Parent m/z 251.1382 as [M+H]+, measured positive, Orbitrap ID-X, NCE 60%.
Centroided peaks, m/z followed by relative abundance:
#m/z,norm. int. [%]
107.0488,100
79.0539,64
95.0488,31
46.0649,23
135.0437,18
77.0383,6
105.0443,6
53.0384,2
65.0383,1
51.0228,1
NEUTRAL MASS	250.1317
FORMULA	C13H18N2O3
SMILES	CC(NC(=O)c1ccoc1C1CC1)C(=O)N(C)C
